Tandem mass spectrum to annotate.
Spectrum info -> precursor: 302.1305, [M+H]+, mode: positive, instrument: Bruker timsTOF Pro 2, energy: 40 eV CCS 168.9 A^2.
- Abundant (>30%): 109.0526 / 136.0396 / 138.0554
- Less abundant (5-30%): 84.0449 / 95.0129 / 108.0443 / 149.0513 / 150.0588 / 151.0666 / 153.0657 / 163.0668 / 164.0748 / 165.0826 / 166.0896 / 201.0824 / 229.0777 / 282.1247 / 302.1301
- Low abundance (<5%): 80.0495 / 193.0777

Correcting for [M+H]+, the parent compound comes out at 302.1305 - 1.0073 = 301.1232 Da.
Mass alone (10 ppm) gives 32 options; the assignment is C16H16FN3O2, error +1.9 ppm, RDBE 10.
Fragment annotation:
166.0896 C9H11FN2+, loss of C7H6NO2
165.0826 C9H10FN2+, loss of C7H7NO2
164.0748 C9H9FN2+, loss of C7H8NO2
151.0666 C8H8FN2+, loss of C8H9NO2
138.0554 C7H8NO2+, loss of C9H9FN2
136.0396 C7H6NO2+, loss of C9H11FN2
109.0526 C6H7NO+, loss of C10H10FN2O
Final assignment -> 5-(7-fluoro-4-methyl-1,2,3,4-tetrahydroquinoxaline-1-carbonyl)-1-methyl-1,2-dihydropyridin-2-one, C16H16FN3O2, n1(C)cc(C(=O)N2CCN(C)c3ccc(F)cc32)ccc1=O
